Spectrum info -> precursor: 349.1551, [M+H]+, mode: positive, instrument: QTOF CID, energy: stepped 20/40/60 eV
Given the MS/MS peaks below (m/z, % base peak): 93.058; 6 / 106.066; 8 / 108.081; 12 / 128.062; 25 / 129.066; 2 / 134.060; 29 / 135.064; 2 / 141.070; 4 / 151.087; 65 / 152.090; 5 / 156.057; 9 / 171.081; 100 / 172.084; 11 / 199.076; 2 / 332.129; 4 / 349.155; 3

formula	C21H20N2O3
smiles	COc1ccc2cccc(CC(=O)Nc3ccc(C(N)=O)c(C)c3)c2c1
